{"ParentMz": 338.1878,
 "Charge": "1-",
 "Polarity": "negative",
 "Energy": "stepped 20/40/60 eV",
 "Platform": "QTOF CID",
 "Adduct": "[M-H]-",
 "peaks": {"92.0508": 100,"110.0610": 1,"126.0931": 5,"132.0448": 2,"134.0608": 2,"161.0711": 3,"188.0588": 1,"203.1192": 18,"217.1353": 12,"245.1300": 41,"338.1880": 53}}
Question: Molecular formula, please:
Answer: C20H25N3O2
Question: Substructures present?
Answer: amide; tertiary amine; benzene ring
Question: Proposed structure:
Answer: CC(C)CN(CC(=O)Nc1ccccc1)CC(=O)Nc1ccccc1
